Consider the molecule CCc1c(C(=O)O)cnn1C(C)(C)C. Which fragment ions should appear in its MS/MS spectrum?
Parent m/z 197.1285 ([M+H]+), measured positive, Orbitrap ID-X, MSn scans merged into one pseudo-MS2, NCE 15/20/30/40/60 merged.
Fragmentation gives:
42.034 Th, 12
56.049 Th, 3
57.070 Th, 11 "C4H9+"
69.045 Th, 60 "C3H5N2+"
81.045 Th, 3 "C4H5N2+"
82.052 Th, 4 "C4H6N2+"
86.003 Th, 3
95.024 Th, 4 "C4H3N2O+"
97.076 Th, 21 "C5H9N2+"
107.000 Th, 3 "C5HNO2+"
109.076 Th, 10 "C6H9N2+"
123.055 Th, 7 "C6H7N2O+"
141.066 Th, 100 "C6H9N2O2+"
155.081 Th, 9 "C7H11N2O2+"
197.128 Th, 4 "C10H17N2O2+"
